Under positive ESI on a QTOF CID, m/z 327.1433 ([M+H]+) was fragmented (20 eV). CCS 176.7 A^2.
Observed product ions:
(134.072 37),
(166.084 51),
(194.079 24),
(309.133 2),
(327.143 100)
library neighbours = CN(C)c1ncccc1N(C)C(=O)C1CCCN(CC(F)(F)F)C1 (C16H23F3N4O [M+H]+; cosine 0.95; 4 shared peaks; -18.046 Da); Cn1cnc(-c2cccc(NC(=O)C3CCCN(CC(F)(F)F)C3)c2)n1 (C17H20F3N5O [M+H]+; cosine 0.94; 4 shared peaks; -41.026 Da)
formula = C15H17F3N4O
precursor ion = C15H18F3N4O+
fragments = 194.079 C8H11F3NO+, 166.084 C7H11F3N+
smiles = O=C(Nc1ccc2c[nH]nc2c1)C1CCCN(CC(F)(F)F)C1
name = N-(2H-indazol-6-yl)-1-(2,2,2-trifluoroethyl)piperidine-3-carboxamide
